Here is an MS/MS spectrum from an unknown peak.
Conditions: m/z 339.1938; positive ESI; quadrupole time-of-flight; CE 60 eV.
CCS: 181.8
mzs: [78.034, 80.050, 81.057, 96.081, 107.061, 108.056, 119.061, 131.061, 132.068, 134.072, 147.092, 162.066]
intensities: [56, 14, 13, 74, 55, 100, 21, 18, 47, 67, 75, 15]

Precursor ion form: [M+H]+. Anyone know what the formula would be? C18H22N6O. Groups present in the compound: tertiary amine; pyridine; pyrrolidine; pyrazole. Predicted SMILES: Cn1cc(-c2cc(CN3CCC(CNc4ccccn4)C3)on2)cn1.
